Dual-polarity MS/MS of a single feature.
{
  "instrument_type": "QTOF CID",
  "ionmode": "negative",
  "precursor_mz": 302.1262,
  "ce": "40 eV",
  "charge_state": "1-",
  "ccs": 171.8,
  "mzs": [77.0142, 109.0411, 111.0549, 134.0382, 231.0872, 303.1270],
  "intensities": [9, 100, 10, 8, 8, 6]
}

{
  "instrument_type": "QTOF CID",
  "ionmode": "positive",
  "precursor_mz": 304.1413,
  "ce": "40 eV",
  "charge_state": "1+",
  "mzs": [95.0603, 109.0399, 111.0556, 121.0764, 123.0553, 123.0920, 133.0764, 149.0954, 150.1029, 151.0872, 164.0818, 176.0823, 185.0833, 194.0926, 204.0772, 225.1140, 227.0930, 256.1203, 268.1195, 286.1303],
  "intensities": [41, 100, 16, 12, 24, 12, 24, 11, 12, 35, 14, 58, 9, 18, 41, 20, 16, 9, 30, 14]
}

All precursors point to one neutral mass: 303.1335 from 302.1262 as [M-H]-, 303.1340 from 304.1413 as [M+H]+.
FORMULA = C14H17N5O3
FRAGMENTS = from the [M+H]+ precursor, 204.0772 C10H10N3O2+, 176.0823 C9H10N3O+, 151.0872 C8H11N2O+, 109.0399 C5H5N2O+, 95.0603 C5H7N2+
SMILES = COc1nccc(C(=O)NC2CCOC2c2ccnn2C)n1
